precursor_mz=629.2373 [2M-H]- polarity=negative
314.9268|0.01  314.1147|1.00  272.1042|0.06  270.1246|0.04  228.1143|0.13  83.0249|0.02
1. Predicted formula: C16H17N3O4
2. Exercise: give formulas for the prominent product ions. 314.1147 C16H16N3O4-, 272.1042 C14H14N3O3-, 270.1246 C15H16N3O2-, 228.1143 C13H14N3O-
3. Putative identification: 1-[3-(5-methyl-1,2,4-oxadiazol-3-yl)benzoyl]piperidine-4-carboxylic acid
4. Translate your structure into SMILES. N1(C(=O)c2cccc(-c3noc(C)n3)c2)CCC(C(=O)O)CC1
5. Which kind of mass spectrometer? Bruker timsTOF Pro 2
6. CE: 20/40/60 eV combined
7. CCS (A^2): 240.5
